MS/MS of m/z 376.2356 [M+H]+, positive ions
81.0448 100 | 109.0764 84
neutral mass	375.2270
formula	C19H29N5O3
fragments	109.0764 C6H9N2+, 81.0448 C4H5N2+
smiles	CCn1cc(CN2CCC(OC)(c3nc(C4CCOCC4)no3)CC2)cn1
instrument	Bruker timsTOF Pro 2
collision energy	60 eV
ccs	198.3
